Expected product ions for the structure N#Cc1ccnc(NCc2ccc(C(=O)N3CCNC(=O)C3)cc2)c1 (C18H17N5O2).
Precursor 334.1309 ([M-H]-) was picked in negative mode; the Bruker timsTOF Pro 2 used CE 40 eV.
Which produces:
Abundant (above 30% of base peak) | 103.0296 [C6H3N2-] 118.0413 [C6H4N3-] 203.0867
Ion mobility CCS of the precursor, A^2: 193.3
